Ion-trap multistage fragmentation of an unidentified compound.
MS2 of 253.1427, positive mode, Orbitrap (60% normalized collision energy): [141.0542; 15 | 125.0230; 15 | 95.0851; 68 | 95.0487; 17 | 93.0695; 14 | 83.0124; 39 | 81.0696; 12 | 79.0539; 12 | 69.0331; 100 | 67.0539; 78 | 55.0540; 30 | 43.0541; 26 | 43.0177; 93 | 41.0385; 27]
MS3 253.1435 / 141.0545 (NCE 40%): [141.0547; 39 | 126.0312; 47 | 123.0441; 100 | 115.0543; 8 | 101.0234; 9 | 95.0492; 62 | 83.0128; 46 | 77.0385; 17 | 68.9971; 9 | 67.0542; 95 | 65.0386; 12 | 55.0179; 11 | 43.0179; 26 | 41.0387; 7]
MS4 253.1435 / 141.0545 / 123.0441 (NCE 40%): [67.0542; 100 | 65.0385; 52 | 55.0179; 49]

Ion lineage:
C14H21O4+, minus C7H12O gives C7H9O3+, minus H2O gives C7H7O2+
1. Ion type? [M+H-H2O]+
2. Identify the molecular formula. C14H22O5
3. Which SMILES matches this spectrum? Cc1c(O)cc(CC(O)C(C)C(O)C(C)C)oc1=O
